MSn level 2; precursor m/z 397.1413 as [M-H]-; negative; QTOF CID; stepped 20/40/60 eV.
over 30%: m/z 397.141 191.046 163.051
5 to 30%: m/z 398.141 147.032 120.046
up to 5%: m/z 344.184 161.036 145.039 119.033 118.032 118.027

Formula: C21H22N2O6
Smiles: CCOC(=O)CC(NC(=O)c1ccc2c(c1)OCC(=O)N2)c1cccc(OC)c1
Name: ethyl 3-(3-methoxyphenyl)-3-[(3-oxo-3,4-dihydro-2H-1,4-benzoxazin-7-yl)formamido]propanoate
